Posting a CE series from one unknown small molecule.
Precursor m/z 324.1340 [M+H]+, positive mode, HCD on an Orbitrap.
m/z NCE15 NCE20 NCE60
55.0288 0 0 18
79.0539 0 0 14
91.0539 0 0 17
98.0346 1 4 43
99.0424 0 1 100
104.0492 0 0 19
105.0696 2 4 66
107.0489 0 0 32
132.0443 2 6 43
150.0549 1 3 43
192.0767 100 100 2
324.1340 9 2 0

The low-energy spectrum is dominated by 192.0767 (C9H10N3O2+), the high-energy spectrum by 99.0424 (C3H5N3O+).
Product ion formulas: 192.0767 C9H10N3O2+; 107.0489 C7H7O+; 105.0696 C8H9+; 99.0424 C3H5N3O+; 98.0346 C3H4N3O+; 91.0539 C7H7+; 79.0539 C6H7+; 55.0288 C2H3N2+
Molecular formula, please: C18H17N3O3
In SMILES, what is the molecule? O=C(CCc1ccccc1)Nc1nnc(COc2ccccc2)o1
